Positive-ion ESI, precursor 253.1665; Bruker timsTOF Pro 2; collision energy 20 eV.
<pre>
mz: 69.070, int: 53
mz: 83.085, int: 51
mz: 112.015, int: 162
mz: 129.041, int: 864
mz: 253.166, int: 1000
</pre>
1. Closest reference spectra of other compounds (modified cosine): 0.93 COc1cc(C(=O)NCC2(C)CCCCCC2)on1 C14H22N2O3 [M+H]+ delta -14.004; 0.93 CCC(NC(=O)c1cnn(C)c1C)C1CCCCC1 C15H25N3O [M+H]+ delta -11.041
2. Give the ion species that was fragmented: [M+H]+
3. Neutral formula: C12H20N4O2
4. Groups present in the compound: amide, long alkyl chain
5. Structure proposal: O=C(NCC1CCCCCCC1)c1nc(=O)[nH][nH]1
